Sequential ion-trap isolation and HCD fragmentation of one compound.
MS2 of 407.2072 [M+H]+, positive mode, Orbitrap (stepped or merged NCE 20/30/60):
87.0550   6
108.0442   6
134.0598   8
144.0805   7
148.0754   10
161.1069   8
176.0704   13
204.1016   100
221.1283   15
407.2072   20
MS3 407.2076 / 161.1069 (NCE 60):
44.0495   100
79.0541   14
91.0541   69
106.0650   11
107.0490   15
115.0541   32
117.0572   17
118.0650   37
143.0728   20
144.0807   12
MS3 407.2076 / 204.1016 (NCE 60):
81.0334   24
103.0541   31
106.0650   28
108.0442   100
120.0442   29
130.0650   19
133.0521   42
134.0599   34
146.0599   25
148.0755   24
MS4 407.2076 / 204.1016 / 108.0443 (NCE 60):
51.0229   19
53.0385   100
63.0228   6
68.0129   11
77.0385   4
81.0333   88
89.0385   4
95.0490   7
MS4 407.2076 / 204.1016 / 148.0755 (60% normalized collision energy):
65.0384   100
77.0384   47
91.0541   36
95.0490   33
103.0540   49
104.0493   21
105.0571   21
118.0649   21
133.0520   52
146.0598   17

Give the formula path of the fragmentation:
C23H27N4O3+, minus C13H14N2O3 gives C10H13N2+
C23H27N4O3+, minus C11H13N3O gives C12H14NO2+, minus C6H8O gives C6H6NO+
C23H27N4O3+, minus C11H13N3O gives C12H14NO2+, minus C3H4O gives C9H10NO+
1. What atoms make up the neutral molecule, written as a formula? C23H26N4O3
2. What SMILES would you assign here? CCOc1ccc(N2CC(NC(=O)NCCn3ccc4ccccc43)CC2=O)cc1
